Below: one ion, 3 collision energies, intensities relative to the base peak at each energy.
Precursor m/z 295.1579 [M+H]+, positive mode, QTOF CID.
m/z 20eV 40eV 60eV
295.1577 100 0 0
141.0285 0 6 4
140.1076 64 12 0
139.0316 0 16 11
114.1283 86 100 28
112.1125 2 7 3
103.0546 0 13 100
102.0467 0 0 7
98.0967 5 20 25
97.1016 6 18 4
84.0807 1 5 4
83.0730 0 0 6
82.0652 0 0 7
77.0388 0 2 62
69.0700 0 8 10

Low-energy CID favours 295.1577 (C16H24ClN2O+), whereas high-energy CID favours 103.0546 (C8H7+).
Q: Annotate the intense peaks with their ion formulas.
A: 140.1076 C8H14NO+, 139.0316 C8H8Cl+, 114.1283 C7H16N+, 103.0546 C8H7+, 98.0967 C6H12N+, 97.1016 C7H13+, 77.0388 C6H5+
Q: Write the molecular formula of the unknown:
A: C16H23ClN2O
Q: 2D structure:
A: CC1CCN(C(=O)NCCc2cccc(Cl)c2)CC1C
